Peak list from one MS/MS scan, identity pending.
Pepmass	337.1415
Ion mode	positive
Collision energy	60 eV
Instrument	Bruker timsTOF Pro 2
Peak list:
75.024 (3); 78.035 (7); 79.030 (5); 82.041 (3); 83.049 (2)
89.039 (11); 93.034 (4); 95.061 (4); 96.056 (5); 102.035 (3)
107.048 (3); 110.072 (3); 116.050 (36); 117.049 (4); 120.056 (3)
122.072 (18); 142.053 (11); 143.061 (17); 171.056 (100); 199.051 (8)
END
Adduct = [M+H]+
Neutral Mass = 336.1335
Precursor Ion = C17H17N6O2+
Fragments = 171.056 C10H7N2O+, 143.061 C9H7N2+, 142.053 C9H6N2+, 122.072 C6H8N3+, 116.050 C8H6N+
Formula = C17H16N6O2
Rdbe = 13
Groups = amide, benzene ring
Name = 3-(pyrazin-2-yloxy)-N-{5H,6H,7H,8H-[1,2,4]triazolo[1,5-a]pyridin-6-yl}benzamide
Smiles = n1cnc2n1CC(NC(=O)c1cccc(Oc3cnccn3)c1)CC2
